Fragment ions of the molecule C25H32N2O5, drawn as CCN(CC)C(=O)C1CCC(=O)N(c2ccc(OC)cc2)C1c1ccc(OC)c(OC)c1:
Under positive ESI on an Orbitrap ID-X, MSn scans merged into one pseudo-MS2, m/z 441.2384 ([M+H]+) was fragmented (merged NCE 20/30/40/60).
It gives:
Tall (over 30%): [203.070 [C12H11O3+]; 245.081 [C14H13O4+]]
Medium (5 to 30%): [131.049 [C9H7O+]; 159.044 [C10H7O2+]; 318.170 [C18H24NO4+]; 132.057 [C9H8O+]; 368.149 [C21H22NO5+]; 272.128 [C16H18NO3+]]
